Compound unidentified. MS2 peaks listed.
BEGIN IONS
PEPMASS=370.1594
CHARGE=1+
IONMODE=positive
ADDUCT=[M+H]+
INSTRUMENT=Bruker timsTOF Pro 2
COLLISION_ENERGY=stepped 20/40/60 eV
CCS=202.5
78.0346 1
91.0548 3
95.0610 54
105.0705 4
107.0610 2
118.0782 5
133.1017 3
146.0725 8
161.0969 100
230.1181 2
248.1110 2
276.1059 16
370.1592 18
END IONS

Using [M+H]+, the arithmetic 370.1594 - 1.0073 gives 369.1521 Da for M.
75 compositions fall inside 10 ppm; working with C20H23N3O2S (+2.8 ppm; RDBE 11).
Consistent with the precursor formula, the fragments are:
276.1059 C15H18NO2S+, loss of C5H6N2
161.0969 C11H13O+, loss of C9H11N3OS
146.0725 C8H8N3+, loss of C12H16O2S
118.0782 C9H10+, loss of C11H14N3O2S
95.0610 C5H7N2+, loss of C15H17NO2S
Product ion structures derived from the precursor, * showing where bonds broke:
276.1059 *C(=O)C1CSCN1C(=O)c1ccc(C(C)(C)C)cc1
161.0969 *C(=O)c1ccc(C(C)(C)C)cc1
95.0610 *Nc1ccncc1
Match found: C20H23N3O2S / CC(C)(C)c1ccc(C(=O)N2CSCC2C(=O)Nc2ccncc2)cc1
